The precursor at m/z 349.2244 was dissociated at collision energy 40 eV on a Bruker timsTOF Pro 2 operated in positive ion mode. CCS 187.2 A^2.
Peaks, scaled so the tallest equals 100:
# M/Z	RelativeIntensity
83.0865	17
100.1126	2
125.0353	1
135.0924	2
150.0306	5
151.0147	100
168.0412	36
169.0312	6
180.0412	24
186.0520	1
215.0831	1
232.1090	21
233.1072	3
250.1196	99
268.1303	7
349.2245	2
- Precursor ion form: [M+H]+
- What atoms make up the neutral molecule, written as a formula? C18H28N4O3
- What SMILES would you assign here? Cn1nc(C(=O)N2CCCC2(C)C)c(O)c1C(=O)N1CCCC1(C)C
